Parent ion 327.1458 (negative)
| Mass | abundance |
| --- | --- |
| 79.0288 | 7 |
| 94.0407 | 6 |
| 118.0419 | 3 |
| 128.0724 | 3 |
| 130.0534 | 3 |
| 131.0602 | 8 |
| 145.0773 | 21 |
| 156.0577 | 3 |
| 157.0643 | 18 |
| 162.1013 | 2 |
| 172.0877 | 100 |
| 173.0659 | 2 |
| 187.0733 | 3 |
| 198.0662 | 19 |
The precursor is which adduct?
[M-H]-
Determine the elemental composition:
C17H20N4O3
Q: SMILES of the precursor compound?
Cc1cc(C(=O)NC(CC2CC2)C(=O)O)c(C)n1-c1cnccn1
MS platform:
Bruker timsTOF Pro 2
CE:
40 eV
Collision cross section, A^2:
214.1
